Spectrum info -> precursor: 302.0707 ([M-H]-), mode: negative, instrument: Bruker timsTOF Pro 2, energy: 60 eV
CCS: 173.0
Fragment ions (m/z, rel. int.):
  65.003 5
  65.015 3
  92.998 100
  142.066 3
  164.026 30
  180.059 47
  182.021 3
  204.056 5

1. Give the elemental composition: C15H14ClN3O2
2. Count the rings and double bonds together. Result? 10
3. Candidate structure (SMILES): CC1(C)CN(C(=O)c2ccc(=O)[nH]n2)c2cccc(Cl)c21
